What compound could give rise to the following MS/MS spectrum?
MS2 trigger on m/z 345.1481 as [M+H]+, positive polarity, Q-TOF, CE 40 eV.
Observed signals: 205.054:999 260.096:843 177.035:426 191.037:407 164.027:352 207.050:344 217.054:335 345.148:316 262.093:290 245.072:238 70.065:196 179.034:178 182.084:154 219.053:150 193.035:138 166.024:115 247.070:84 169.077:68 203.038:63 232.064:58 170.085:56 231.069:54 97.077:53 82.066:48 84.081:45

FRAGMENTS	260.096 C14H15ClN3+, 217.054 C12H10ClN2+, 205.054 C11H10ClN2+, 191.037 C10H8ClN2+, 164.027 C9H7ClN+
FORMULA	C18H21ClN4O
SMILES	O=C(CN1CCN(c2ccnc3cc(Cl)ccc23)CC1)NC1CC1
